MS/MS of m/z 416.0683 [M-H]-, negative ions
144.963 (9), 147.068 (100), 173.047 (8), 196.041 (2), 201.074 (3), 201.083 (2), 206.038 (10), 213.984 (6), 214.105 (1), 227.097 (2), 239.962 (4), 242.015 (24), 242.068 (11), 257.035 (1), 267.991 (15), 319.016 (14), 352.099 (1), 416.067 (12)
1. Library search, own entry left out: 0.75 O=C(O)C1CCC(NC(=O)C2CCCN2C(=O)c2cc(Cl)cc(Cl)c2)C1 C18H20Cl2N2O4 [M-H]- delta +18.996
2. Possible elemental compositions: C13H22F2N3O4PS2 (-0.4 ppm), C19H17Cl2N5O2 (-0.8 ppm), C10H19Cl2FN9O2P (-1.1 ppm), C28H10F3N (-2.3 ppm); 244 CHNOPSFCl formulas within 10 ppm
3. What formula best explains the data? C19H17Cl2N5O2
4. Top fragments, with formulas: 242.068 C11H8N5O2-, 242.015 C11H10Cl2NO-, 147.068 C7H7N4-
5. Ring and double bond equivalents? 13
6. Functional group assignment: amide, benzene ring, pyridine, pyrrolidine, aryl chloride
7. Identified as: 1-(3,4-dichlorobenzoyl)-N-{2-methyl-[1,2,4]triazolo[1,5-a]pyridin-6-yl}pyrrolidine-2-carboxamide
8. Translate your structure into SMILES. Cc1nc2ccc(NC(=O)C3CCCN3C(=O)c3ccc(Cl)c(Cl)c3)cn2n1
9. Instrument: Bruker timsTOF Pro 2
10. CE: 40 eV
11. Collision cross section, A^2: 200.3
